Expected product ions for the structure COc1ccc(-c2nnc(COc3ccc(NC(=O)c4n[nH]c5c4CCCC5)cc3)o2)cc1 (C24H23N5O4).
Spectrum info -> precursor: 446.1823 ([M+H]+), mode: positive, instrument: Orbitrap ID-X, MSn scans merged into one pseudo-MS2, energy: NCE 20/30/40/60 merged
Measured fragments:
big peaks, 30-100%:
167.0815 149.0708 135.0440
mid-size peaks, 5-30%:
446.1818 133.0647 92.0256 77.0385 67.0541
